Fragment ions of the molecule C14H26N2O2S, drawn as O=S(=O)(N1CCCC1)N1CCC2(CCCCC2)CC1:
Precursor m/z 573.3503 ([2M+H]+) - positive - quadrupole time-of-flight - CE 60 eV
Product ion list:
{70.065:12 C4H8N+; 79.054:4 C6H7+; 108.091:8; 109.102:6 C8H13+; 123.116:4 C9H15+; 134.025:4; 134.027:21 C4H8NO2S+; 150.130:6; 152.144:22 C10H18N+; 154.157:3 C10H20N+; 163.057:4; 199.142:4; 223.217:6; 287.178:100 C14H27N2O2S+}
CCS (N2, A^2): 237.9
